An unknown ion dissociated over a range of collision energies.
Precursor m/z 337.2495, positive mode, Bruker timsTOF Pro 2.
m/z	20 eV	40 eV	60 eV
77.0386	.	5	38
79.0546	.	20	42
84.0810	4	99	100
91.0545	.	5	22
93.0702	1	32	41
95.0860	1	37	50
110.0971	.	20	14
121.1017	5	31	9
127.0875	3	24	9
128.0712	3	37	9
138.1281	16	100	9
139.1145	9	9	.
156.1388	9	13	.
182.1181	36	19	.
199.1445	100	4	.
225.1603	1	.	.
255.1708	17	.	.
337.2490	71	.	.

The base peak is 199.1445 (C10H19N2O2+) when the collision energy is low and 84.0810 (C5H10N+) when it is high.
ADDUCT	[M+H]+
FORMULA	C19H32N2O3
SMILES	O=C(NC1CCOC2(CCCC2)C1)N1CCC(OC2CCC2)CC1
